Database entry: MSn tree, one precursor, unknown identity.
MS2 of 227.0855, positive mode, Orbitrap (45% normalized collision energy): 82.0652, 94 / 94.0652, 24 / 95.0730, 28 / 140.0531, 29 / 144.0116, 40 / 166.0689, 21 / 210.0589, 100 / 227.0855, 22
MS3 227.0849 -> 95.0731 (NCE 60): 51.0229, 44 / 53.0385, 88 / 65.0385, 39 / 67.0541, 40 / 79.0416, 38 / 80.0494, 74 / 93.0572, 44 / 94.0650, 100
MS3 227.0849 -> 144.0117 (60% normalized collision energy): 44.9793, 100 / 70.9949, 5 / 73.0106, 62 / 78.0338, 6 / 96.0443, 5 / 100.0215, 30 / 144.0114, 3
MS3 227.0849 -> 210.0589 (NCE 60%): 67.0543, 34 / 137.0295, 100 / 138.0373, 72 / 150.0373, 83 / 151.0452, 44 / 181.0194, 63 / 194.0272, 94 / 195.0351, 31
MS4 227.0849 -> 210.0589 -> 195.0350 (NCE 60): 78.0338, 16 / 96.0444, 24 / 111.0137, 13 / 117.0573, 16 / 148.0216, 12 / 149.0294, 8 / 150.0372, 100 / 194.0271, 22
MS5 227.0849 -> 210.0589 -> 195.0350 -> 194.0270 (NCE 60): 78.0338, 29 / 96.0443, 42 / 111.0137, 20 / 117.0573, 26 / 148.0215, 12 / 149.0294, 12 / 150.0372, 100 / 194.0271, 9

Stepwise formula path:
C10H15N2O2S+ -(C5H9N)-> C5H6NO2S+
C10H15N2O2S+ -(H3N)-> C10H12NO2S+ -(CH3)-> C9H9NO2S+ -(H)-> C9H8NO2S+
- Which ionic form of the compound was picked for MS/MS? [M+H]+
- Suggest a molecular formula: C10H14N2O2S
- Annotation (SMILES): Cc1nc(C2CCNCC2)sc1C(=O)O
